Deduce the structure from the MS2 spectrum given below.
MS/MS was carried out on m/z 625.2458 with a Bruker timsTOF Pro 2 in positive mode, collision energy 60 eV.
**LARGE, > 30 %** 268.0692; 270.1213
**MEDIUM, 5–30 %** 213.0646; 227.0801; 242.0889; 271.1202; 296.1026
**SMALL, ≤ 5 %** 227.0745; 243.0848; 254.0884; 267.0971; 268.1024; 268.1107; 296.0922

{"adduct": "[2M+H]+", "formula": "C14H15F3N4O", "smiles": "N#Cc1ccc(N2CCCN(C(N)=O)CC2)cc1C(F)(F)F"}
